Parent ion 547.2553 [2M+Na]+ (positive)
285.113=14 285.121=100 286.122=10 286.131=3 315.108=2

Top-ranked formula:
C14H18N2O3
Instrument:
Bruker timsTOF Pro 2
CE:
20 eV
CCS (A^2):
231.4
